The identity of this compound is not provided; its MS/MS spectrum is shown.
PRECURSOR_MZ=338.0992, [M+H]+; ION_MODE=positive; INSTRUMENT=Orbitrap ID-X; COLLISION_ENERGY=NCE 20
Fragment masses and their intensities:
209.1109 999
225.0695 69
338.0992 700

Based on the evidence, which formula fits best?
C15H19N3O2S2
Top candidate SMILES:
Cc1nc(C2CCCN(Cc3nc(C(=O)O)cs3)C2)sc1C
